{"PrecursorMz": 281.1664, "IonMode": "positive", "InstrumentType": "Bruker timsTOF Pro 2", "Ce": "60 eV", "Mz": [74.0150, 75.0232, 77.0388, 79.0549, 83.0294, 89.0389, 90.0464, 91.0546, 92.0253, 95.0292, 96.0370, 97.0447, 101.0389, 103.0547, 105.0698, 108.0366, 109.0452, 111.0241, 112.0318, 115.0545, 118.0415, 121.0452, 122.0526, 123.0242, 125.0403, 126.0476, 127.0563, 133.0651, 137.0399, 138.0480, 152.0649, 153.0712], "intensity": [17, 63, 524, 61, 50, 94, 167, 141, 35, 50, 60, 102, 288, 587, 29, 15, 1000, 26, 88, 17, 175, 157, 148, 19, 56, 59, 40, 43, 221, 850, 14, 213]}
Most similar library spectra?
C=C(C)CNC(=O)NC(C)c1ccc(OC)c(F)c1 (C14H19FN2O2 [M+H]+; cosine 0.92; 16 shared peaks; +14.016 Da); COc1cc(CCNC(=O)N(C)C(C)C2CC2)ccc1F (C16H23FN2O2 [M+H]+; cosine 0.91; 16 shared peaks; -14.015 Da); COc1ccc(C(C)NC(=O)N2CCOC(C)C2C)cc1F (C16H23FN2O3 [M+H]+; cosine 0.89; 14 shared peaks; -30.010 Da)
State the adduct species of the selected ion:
[M+H]+
What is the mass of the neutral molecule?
280.1587
Which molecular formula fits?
C15H21FN2O2
Identify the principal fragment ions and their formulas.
138.0480 C8H7FO+; 109.0452 C7H6F+; 103.0547 C8H7+; 101.0389 C8H5+; 77.0388 C6H5+
What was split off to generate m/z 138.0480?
C7H15N2O
Anything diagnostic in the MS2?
109.0452 = fluorobenzyl; 91.0546 = benzyl/tropylium; 77.0388 = phenyl
Structure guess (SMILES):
COc1ccc(C(C)NC(=O)NC2CCCC2)cc1F
